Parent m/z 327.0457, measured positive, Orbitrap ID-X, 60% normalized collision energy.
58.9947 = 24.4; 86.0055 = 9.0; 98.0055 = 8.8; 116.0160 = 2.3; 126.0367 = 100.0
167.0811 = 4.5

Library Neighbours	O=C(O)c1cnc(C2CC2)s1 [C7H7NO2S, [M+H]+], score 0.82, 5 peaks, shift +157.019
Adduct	[M+H]+
Neutral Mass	326.0395
Candidate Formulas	C18H8F2O4 (-2.0 ppm), C18H12Cl2N2 (+2.1 ppm), C13H14N2O4S2 (-3.3 ppm), C11H14ClF2N2O3P (-4.4 ppm), C9H10N8O2S2 (+4.9 ppm); 53 CHNOPSFCl formulas within 5 ppm
Formula	C13H14N2O4S2
Smiles	CC(C)(NS(=O)(=O)c1cccc(C(=O)O)c1)c1nccs1
